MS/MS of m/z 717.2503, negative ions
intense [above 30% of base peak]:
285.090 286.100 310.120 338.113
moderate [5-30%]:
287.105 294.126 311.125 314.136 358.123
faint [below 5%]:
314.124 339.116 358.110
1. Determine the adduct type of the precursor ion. [2M-H]-
2. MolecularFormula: C18H18FN3O4
3. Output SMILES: CC(Oc1ccc(NC(=O)C2CCc3ncncc3C2)cc1F)C(=O)O
4. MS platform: Bruker timsTOF Pro 2
5. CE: 40 eV
6. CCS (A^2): 262.9
